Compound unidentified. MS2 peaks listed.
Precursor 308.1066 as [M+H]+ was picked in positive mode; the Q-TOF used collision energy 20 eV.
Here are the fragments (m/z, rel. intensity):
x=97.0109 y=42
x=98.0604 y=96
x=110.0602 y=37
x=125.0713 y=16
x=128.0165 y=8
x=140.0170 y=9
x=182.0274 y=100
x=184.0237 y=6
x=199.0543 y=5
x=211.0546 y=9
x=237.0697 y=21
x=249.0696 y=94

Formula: C14H17N3O3S
Smiles: CC(=O)NCc1ccc(C(=O)NCc2c(C)noc2C)s1
Name: N-[(3,5-dimethyl-1,2-oxazol-4-yl)methyl]-5-(acetamidomethyl)thiophene-2-carboxamide
